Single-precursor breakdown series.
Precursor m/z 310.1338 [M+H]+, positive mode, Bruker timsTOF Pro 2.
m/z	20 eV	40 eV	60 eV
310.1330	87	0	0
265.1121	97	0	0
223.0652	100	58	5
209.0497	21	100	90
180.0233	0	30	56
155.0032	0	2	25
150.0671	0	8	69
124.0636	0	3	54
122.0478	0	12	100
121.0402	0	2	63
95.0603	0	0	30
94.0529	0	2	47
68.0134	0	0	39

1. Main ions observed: 265.1121 C12H17N4OS+, 223.0652 C9H11N4OS+, 209.0497 C8H9N4OS+, 180.0233 C7H6N3OS+, 95.0603 C5H7N2+, 94.0529 C5H6N2+, 68.0134 C3H2NO+
2. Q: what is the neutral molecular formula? C13H19N5O2S
3. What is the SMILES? CCCCN(CC(N)=O)c1nn2c(=O)cc(CC)nc2s1
